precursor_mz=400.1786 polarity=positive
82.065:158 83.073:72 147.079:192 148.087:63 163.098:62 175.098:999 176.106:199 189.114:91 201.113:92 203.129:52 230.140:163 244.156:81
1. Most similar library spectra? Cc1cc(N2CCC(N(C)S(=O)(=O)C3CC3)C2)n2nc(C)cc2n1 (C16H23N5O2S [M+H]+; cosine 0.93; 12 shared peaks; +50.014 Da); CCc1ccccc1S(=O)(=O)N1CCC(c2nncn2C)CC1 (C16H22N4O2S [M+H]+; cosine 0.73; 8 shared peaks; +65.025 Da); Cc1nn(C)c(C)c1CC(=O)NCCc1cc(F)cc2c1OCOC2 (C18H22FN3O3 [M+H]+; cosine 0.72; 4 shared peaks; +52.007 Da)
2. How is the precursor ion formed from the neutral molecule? [M+H]+
3. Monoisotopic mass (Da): 399.1729
4. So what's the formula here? C20H25N5O2S
5. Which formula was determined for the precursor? C20H26N5O2S+
6. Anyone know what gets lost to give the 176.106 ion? C11H14NO2S
7. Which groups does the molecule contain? sulfonamide, benzene ring, pyrrolidine, pyrazole, pyrimidine
8. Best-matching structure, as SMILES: Cc1cc(N2CCC(N(C)S(=O)(=O)Cc3ccccc3)C2)n2nc(C)cc2n1
9. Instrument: Orbitrap ID-X
10. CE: NCE 60
